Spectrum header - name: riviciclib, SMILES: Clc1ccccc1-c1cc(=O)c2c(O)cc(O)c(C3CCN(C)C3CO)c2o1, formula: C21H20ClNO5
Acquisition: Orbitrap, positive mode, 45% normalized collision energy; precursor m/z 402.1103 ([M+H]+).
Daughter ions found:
[44.0492,100%]; [70.0646,21%]; [289.0261,18%]; [301.0262,18%]; [315.0417,26%]; [329.0573,10%]; [341.0573,79%]; [359.0680,75%]
